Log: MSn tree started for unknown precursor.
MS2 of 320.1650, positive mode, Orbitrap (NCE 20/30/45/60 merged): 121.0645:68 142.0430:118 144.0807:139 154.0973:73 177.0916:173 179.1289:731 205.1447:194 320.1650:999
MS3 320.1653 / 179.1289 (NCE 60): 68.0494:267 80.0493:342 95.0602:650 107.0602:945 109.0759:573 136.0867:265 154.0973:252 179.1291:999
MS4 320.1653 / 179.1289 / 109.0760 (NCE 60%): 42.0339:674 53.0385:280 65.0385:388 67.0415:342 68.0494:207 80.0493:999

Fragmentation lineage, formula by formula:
C14H22N7S+, minus C5H7N3S gives C9H15N4+
Which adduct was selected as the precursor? [M+H]+
Which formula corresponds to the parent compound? C14H21N7S
Connectivity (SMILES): C1CN(c2nnc(C)s2)CCN1c1nc(C)cc(N(C)C)n1
What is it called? N,N,6-Trimethyl-2-[4-(5-methyl-1,3,4-thiadiazol-2-yl)piperazin-1-yl]pyrimidin-4-amine
